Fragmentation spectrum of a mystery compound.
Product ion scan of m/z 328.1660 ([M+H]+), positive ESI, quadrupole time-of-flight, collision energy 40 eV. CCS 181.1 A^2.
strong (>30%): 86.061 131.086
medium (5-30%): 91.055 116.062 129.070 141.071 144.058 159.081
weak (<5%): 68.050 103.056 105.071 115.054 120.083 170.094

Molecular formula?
C18H21N3O3
Groups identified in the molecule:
amide, alcohol, benzene ring, pyrrolidine
Translate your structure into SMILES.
Cc1ccc(C=CCC(=O)N2CC(O)CC2c2nc(C)no2)cc1
